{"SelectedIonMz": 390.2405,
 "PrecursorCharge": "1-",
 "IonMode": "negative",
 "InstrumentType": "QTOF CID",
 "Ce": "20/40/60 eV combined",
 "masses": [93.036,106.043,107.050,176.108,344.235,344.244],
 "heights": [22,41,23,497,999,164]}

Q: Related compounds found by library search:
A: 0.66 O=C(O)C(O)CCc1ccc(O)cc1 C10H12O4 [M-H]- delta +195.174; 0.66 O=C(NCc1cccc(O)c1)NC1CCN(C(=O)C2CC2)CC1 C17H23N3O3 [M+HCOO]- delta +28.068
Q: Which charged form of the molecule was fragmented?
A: [M+HCOO]-
Q: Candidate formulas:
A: C17H32FN3O3 (-1.4 ppm), C20H31N3O2 (+1.9 ppm), C15H31F4N3O (+5.7 ppm); 15 CHNOPSFCl formulas within 10 ppm
Q: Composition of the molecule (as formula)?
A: C20H31N3O2
Q: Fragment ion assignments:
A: 344.235 C20H30N3O2-, 176.108 C11H14NO-
Q: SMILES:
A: CC1CCCCN1CCNC(=O)N(Cc1cccc(O)c1)CC1CC1
